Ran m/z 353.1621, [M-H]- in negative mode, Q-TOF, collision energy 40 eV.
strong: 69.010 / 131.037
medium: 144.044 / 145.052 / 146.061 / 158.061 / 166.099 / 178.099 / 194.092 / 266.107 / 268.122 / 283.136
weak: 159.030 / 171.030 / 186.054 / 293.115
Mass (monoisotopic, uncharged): 354.1692
Elemental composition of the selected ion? C19H21N4O3-
Which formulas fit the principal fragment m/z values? 268.122 C16H16N2O2-, 194.092 C9H12N3O2-, 178.099 C9H12N3O-, 166.099 C8H12N3O-, 158.061 C10H8NO-, 146.061 C9H8NO-, 144.044 C9H6NO-, 69.010 C2HN2O-
m/z 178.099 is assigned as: C9H12N3O-
Single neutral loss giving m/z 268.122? C3H5N2O
Which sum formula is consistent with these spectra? C19H22N4O3
Hydrogen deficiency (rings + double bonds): 11
functional_groups: amide, methoxy, benzene ring, indole
Connectivity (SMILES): COc1ccc2[nH]cc(CC(=O)N3CCCCCC3c3ncon3)c2c1
Identified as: 2-(5-methoxy-1H-indol-3-yl)-1-[2-(1,2,4-oxadiazol-3-yl)azepan-1-yl]ethan-1-one
